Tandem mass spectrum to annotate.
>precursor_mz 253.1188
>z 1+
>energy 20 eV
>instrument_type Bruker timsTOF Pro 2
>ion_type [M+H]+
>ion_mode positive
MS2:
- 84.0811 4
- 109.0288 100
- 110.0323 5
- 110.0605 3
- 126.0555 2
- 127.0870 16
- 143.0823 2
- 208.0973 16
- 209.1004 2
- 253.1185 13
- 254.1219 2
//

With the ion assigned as [M+H]+, the free molecule has mass 253.1188 - 1.0073 = 252.1115.
We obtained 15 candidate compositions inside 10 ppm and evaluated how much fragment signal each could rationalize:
C12H16N2O4 +2.0 ppm, 98%
C9H17FN2O5 -2.5 ppm, 18%
C10H18F2N2OS +2.9 ppm, 25%
C7H17ClN6O2 +5.4 ppm, 25%
C10H13FN6O -7.8 ppm, 15%
The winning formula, C12H16N2O4, shows a +2.0 ppm deviation and RDBE 6.
Fragment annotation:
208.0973 C11H14NO3+, loss of formamide (or NH3 + CO) (CH3NO)
127.0870 C6H11N2O+, loss of C6H6O3
109.0288 C6H5O2+, loss of C6H12N2O2
84.0811 C5H10N+, loss of C7H7NO4; tetrahydropyridinium (piperidine type)
Here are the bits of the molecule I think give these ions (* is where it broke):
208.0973 *C1(O)CCCN(C(=O)c2ccoc2C)C1
127.0870 *N1CCCC(*)(C(N)=O)C1
109.0288 *C(=O)c1ccoc1C
Spectrum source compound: Cc1occc1C(=O)N1CCCC(O)(C(N)=O)C1, C12H16N2O4.
